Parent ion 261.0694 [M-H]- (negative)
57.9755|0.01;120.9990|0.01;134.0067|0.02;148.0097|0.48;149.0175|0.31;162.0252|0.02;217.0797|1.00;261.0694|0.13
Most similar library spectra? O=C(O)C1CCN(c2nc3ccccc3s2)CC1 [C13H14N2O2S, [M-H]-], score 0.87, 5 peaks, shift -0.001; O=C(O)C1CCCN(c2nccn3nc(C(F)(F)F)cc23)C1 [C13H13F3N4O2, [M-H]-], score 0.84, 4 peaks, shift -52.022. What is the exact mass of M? 262.0776. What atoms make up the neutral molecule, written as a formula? C13H14N2O2S. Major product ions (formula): 217.0797 C12H13N2S-, 149.0175 C7H5N2S-, 148.0097 C7H4N2S-. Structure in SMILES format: O=C(O)C1CCCN(c2nc3ccccc3s2)C1. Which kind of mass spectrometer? Orbitrap ID-X, MSn scans merged into one pseudo-MS2. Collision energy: NCE 20/30/40/60 merged.
